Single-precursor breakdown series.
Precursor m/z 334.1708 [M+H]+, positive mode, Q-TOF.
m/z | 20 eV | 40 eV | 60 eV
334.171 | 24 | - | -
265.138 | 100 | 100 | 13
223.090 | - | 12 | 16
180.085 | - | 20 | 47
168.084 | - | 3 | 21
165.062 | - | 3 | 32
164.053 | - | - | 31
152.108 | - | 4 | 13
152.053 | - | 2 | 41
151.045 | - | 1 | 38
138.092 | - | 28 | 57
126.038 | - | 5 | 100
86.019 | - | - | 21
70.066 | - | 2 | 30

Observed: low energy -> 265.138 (C14H21N2OS+) base peak; high energy -> 126.038 (C6H8NS+) base peak.
1. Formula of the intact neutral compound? C16H23N5OS
2. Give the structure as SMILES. Cc1nc(C2CCCN(C(=O)CCCn3cncn3)C2)sc1C
